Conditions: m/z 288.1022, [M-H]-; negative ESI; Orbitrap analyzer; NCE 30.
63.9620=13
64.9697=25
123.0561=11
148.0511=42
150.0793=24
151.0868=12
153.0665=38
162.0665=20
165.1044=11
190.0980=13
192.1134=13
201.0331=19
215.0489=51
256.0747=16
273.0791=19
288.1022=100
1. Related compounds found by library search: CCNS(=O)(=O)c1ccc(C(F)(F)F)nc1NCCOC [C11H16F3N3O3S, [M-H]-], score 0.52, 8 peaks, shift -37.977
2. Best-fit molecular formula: C11H19N3O4S
3. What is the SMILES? CCNS(=O)(=O)c1cc(OC)ncc1NCCOC
